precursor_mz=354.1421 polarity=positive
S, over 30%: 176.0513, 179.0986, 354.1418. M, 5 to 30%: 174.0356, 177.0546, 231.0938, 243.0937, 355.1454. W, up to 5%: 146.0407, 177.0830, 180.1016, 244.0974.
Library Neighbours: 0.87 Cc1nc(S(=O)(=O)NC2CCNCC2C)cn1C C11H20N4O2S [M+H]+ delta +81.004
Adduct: [M+H]+
Candidate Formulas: C8H20F4N7O2P (-1.1 ppm), C20H17F2N3O (+2.4 ppm), C14H19F4N3O3 (-4.1 ppm), C17H24ClN3OS (+5.6 ppm), C15H17F6N3 (+6.1 ppm); 66 CHNOPSFCl formulas within 10 ppm
Formula: C20H17F2N3O
Fragments: 243.0937 C14H12FN2O+; 176.0513 C10H7FNO+; 174.0356 C10H5FNO+
Smiles: c1(F)ccccc1N1CCN(C(=O)c2cnc3ccc(F)cc3c2)CC1
Instrument: Bruker timsTOF Pro 2
Collision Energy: 20 eV
Ccs: 189.4
